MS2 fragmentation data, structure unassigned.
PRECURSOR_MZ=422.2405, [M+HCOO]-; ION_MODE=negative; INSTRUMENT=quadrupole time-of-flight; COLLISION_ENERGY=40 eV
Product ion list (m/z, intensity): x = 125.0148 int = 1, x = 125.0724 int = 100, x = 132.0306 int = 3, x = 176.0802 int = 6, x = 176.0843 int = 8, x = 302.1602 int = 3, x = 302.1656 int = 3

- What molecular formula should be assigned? C19H31N5O3
- Output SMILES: CN(C)c1ncccc1CNC(=O)N1CCCC(NC(=O)OC(C)(C)C)C1
- Can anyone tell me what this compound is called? tert-butyl N-[1-({[2-(dimethylamino)pyridin-3-yl]methyl}carbamoyl)piperidin-3-yl]carbamate
